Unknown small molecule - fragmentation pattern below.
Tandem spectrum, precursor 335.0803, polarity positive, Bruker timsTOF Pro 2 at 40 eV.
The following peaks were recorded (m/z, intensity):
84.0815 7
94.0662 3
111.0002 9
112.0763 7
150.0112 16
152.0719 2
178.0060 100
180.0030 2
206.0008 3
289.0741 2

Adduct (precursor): [M+H]+
Which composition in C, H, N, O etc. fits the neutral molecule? C16H15ClN2O4
Canonical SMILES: O=C(O)C1CCCN(C(=O)c2cc(-c3cccc(Cl)c3)no2)C1
